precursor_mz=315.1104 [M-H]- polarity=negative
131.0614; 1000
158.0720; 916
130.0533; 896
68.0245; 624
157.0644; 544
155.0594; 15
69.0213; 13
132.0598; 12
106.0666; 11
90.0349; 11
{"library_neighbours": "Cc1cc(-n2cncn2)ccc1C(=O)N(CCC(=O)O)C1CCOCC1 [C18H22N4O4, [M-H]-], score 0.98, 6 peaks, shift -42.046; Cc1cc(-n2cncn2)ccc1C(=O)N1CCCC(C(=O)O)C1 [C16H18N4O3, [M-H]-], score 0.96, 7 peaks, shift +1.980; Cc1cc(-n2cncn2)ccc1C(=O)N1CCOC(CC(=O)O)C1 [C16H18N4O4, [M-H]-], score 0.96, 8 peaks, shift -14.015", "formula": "C15H16N4O4", "precursor_ion": "C15H15N4O4-", "name": "4-[2-methyl-4-(1H-1,2,4-triazol-1-yl)benzoyl]morpholine-3-carboxylic acid", "smiles": "Cc1cc(-n2cncn2)ccc1C(=O)N1CCOCC1C(=O)O", "instrument": "Bruker timsTOF Pro 2", "collision_energy": "60 eV", "ccs": "187.9"}
